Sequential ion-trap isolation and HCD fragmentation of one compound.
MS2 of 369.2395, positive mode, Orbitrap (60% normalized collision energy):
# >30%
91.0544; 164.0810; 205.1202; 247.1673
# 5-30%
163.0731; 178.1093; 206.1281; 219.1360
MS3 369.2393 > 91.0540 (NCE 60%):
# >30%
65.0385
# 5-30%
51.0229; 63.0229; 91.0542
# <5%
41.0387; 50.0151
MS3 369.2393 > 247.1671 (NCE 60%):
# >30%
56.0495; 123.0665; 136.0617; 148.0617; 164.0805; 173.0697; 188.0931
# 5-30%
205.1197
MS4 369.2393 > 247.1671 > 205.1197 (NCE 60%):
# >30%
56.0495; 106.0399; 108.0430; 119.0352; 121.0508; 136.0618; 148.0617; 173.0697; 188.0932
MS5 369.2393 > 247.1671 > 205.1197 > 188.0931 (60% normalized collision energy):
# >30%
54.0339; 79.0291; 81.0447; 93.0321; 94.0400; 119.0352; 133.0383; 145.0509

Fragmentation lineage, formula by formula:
C20H29N6O+ -(C13H22N6O)-> C7H7+
C20H29N6O+ -(C8H10O)-> C12H19N6+ -(C3H6)-> C9H13N6+ -(H3N)-> C9H10N5+
adduct: [M+H]+
formula: C20H28N6O
class: Imidazopyrimidines / Purines and purine derivatives
smiles: CCC(CO)Nc1nc(N(C)Cc2ccccc2)c2ncn(C(C)C)c2n1
name: Aftin-4
